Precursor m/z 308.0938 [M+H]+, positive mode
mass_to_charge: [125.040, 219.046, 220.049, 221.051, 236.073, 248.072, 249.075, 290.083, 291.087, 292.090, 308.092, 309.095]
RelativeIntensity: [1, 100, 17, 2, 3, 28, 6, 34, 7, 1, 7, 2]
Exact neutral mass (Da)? 307.0856
Which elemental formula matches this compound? C15H14FNO5
Major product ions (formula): 290.083 C15H13FNO4+, 248.072 C13H11FNO3+, 219.046 C12H8FO3+
Which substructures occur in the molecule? carboxylic acid, amide, benzene ring, furan, aryl fluoride
Assigned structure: O=C(O)CCNC(=O)c1ccc(COc2ccc(F)cc2)o1
MS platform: Bruker timsTOF Pro 2
Energy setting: 20 eV
CCS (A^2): 171.7
